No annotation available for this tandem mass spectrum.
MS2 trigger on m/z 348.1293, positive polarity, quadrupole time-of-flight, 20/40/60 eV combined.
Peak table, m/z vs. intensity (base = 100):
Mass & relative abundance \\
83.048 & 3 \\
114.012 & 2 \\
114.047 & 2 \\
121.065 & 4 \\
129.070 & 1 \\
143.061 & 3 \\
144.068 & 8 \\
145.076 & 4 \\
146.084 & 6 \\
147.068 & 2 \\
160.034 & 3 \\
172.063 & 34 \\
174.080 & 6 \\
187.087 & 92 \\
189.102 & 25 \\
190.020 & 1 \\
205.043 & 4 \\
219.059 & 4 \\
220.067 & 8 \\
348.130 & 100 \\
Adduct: [M+H]+
Formula: C16H18FN5OS
Smiles: COc1ccc(-n2ccnc2SCc2ncnn2CCF)c(C)c1
